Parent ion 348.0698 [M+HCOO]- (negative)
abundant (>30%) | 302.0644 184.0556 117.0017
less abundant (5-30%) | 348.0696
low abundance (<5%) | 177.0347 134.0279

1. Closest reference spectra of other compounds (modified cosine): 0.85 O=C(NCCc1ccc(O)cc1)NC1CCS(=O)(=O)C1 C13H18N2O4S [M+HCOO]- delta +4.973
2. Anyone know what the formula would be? C11H17N3O3S2
3. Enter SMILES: Cc1nc(CCNC(=O)NC2CCS(=O)(=O)C2)cs1
4. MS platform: Bruker timsTOF Pro 2
5. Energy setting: 20 eV
6. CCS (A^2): 180.0
